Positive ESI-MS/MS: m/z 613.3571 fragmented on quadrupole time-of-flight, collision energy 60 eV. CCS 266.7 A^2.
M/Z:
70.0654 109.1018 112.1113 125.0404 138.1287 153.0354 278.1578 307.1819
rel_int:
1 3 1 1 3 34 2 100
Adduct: [2M+H]+
Formula: C17H23FN2O2
Fragments: 307.1819 C17H24FN2O2+, 138.1287 C9H16N+, 109.1018 C8H13+
Smiles: COc1cc(C(=O)N2CCC3(CCNCC3)CC2)ccc1F
